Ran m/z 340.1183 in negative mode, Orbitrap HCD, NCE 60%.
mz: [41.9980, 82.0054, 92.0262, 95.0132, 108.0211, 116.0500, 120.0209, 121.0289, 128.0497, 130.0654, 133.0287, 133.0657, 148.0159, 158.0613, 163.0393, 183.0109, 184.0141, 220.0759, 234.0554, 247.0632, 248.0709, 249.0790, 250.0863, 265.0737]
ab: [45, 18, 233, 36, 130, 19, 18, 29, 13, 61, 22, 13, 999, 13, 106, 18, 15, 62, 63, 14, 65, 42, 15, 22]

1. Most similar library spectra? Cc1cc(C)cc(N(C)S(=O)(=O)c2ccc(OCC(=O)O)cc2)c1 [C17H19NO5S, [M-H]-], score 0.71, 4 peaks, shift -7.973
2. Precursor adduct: [M-H]-
3. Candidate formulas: C14H28ClNO2S2 (+1.7 ppm), C20H20FNOS (+1.8 ppm), C19H19NO5 (-2.2 ppm), C12H16FN7O4 (+2.3 ppm); 31 CHNOPSFCl formulas within 5 ppm
4. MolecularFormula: C19H19NO5
5. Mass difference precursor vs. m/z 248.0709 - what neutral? C3H8O3
6. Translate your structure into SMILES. COc1ccc(OC)c(C(=O)N2CCc3c(cccc3C(=O)O)C2)c1
